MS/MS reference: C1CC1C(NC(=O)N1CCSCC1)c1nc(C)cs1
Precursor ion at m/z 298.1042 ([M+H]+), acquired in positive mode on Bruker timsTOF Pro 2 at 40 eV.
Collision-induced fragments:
│ Peak m/z │ height │
│ 104.053 │ 37 │
│ 112.022 │ 69 │
│ 118.065 │ 22 │
│ 119.073 │ 47 │
│ 130.033 │ 35 │
│ 137.030 │ 378 │
│ 139.027 │ 22 │
│ 150.038 │ 440 │
│ 152.053 │ 1000 │
│ 154.050 │ 57 │
CCS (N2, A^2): 168.4
